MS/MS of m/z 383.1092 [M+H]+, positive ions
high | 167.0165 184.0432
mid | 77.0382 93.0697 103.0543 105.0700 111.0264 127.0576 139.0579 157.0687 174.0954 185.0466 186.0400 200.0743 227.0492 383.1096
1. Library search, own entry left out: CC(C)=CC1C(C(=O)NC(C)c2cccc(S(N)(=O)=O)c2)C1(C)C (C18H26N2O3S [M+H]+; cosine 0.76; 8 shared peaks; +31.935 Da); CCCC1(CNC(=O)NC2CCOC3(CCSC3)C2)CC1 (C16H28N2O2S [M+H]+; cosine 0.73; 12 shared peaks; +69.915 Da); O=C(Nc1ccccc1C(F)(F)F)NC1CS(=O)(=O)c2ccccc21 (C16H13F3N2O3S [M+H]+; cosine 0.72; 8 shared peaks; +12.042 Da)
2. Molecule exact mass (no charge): 382.1021
3. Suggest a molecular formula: C17H22N2O4S2
4. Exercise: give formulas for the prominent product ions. 184.0432 C8H10NO2S+, 167.0165 C8H7O2S+, 103.0543 C8H7+
5. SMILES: N(C(=O)NC1CS(=O)(=O)c2ccccc21)C1CCOC2(CCSC2)C1
6. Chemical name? 3-(1,1-dioxo-2,3-dihydro-1lambda6-benzothiophen-3-yl)-1-{6-oxa-2-thiaspiro[4.5]decan-9-yl}urea
7. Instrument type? Bruker timsTOF Pro 2
8. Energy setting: stepped 20/40/60 eV
9. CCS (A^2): 184.8
